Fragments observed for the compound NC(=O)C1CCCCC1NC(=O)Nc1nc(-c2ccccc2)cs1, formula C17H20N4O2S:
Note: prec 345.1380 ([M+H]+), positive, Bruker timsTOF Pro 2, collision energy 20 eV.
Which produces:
#m/z;intensité;attribution
126.0919;20;C7H12NO+
143.1182;100;C7H15N2O+
177.0488;3;C9H9N2S+
203.0279;75;C10H7N2OS+
328.1124;13;C17H18N3O2S+
345.1397;3;C17H21N4O2S+
